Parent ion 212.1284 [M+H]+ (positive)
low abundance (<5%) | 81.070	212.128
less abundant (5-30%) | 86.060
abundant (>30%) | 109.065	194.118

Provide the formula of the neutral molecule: C11H17NO3. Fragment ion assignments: 194.118 C11H16NO2+; 109.065 C7H9O+; 86.060 C4H8NO+. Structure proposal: O=C(O)C1CCCCC1N1CCCC1=O. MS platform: Orbitrap ID-X. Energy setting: NCE 20.
